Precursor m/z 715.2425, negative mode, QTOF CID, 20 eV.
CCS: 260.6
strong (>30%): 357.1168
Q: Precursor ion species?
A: [2M-H]-
Q: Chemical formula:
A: C18H16F2N4O2
Q: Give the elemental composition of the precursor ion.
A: C36H31F4N8O4-
